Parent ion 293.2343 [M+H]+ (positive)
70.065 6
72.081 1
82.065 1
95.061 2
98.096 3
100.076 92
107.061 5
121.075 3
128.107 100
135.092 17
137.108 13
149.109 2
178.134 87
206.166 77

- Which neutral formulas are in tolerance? C13H29FN4O2 (-1.5 ppm), C16H28N4O (+2.4 ppm), C14H33N2O2P (-3.2 ppm), C13H32N4OS (-9.1 ppm); 7 CHNOPSFCl formulas within 10 ppm
- From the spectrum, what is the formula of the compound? C16H28N4O
- Which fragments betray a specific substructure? 100.076 = methylene-morpholinium
- Functional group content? tertiary amine, piperidine, morpholine, pyrazole
- Output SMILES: O1CCN(CCCN2CCC(c3ccnn3C)CC2)CC1
- Instrument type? Bruker timsTOF Pro 2
- Energy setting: 40 eV
- Collision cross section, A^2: 171.7
